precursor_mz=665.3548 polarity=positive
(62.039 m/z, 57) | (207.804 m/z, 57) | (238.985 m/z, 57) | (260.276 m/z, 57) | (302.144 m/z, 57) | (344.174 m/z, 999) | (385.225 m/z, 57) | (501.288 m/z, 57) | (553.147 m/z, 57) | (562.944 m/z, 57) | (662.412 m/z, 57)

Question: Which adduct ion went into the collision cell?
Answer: [2M+Na]+
Question: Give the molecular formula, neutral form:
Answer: C20H23N3O
Question: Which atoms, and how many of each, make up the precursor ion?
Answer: C40H46N6NaO2+
Question: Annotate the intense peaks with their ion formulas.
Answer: 344.174 C20H23N3NaO+
Question: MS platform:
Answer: Bruker timsTOF Pro 2
Question: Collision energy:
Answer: 20 eV
Question: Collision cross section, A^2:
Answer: 247.0
